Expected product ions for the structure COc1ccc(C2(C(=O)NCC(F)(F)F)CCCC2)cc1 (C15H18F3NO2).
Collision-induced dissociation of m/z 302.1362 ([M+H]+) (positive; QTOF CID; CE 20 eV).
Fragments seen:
69.0704 49
109.0655 119
121.0653 45
126.0171 50
175.1124 999
194.0793 827
203.1068 53
284.1263 26
302.1365 834
CCS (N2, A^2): 163.6
